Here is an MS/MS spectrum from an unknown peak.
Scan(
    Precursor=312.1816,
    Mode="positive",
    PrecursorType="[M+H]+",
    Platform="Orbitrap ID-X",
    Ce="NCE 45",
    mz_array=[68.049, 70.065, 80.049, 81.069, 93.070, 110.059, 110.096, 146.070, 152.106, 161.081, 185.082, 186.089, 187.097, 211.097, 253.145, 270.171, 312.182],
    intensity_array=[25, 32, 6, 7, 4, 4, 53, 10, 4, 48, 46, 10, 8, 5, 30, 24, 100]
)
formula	C17H21N5O
smiles	CC(=O)N1CC2CC(C)N(c3nc(C)nc4cnccc34)C2C1
